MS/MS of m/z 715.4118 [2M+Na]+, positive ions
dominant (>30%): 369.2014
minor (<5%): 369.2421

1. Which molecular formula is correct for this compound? C17H26N6O2
2. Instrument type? Bruker timsTOF Pro 2
3. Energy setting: 20 eV
4. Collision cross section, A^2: 265.5
